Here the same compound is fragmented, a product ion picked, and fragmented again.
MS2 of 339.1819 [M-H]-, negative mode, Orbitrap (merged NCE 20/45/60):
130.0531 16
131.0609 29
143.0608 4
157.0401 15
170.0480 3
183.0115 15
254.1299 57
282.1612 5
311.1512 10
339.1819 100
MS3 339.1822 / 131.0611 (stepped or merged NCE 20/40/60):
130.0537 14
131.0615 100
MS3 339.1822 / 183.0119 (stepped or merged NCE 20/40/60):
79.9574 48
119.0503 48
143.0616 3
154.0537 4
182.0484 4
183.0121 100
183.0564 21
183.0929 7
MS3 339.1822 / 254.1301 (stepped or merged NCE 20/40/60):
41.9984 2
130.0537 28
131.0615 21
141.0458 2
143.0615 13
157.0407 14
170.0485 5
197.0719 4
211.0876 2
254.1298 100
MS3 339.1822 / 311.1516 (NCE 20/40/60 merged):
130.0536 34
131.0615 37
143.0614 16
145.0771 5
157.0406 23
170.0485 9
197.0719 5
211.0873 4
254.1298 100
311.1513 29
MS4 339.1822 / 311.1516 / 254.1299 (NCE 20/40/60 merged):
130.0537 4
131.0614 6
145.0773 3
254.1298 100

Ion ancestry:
C19H23N4O2-, minus C11H16N2O2 gives C8H7N2-
C19H23N4O2-, minus C4H7NO gives C15H16N3O-
C19H23N4O2-, minus C2H4 gives C17H19N4O2-, minus C2H3NO gives C15H16N3O-
- Predicted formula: C19H24N4O2
- Predicted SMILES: CNC(=O)c1cc2cc(NC(=O)C3CCN(C4CC4)CC3)ccc2[nH]1
